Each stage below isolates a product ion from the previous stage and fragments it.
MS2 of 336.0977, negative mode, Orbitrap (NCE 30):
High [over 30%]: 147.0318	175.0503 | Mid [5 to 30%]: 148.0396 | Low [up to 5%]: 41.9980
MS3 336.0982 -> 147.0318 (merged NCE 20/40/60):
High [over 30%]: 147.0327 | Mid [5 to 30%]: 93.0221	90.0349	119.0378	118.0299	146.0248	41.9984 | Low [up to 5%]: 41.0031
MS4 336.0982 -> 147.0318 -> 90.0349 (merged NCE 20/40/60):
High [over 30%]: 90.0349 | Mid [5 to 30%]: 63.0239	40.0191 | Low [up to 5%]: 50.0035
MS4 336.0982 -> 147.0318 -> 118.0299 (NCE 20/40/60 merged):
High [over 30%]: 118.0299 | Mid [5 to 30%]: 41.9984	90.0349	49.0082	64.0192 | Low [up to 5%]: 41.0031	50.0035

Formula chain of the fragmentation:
C18H14N3O4- -(C10H9N2O2)-> C8H5NO2- -(C2HO2)-> C6H4N-
C18H14N3O4- -(C10H9N2O2)-> C8H5NO2- -(CHO)-> C7H4NO-
Adduct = [M-H]-
Formula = C18H15N3O4
Smiles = CC(=O)c1cccc(NC(=O)Cn2nc(-c3ccco3)ccc2=O)c1
